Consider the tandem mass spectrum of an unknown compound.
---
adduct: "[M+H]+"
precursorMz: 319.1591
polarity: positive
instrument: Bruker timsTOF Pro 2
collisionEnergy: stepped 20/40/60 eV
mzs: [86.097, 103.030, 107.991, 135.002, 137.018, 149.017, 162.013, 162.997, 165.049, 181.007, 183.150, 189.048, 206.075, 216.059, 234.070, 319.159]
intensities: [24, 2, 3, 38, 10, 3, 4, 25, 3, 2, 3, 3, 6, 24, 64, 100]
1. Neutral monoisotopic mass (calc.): 318.1514
2. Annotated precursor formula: C16H23N4OS+
3. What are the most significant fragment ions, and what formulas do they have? 234.070 C11H12N3OS+; 216.059 C11H10N3S+; 206.075 C10H12N3S+; 162.997 C7H3N2OS+; 162.013 C7H4N3S+; 137.018 C6H5N2S+; 135.002 C6H3N2S+; 86.097 C5H12N+
4. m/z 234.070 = C11H12N3OS+
5. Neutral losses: C5H11N (piperidine) to 234.070
6. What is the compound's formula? C16H22N4OS
7. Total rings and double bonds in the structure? 8
8. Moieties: amide; tertiary amine; pyridine; piperidine; thiazole
9. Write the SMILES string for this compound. CC(C)(CNC(=O)c1nc2cccnc2s1)N1CCCCC1
10. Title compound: N-[2-methyl-2-(piperidin-1-yl)propyl]-[1,3]thiazolo[5,4-b]pyridine-2-carboxamide
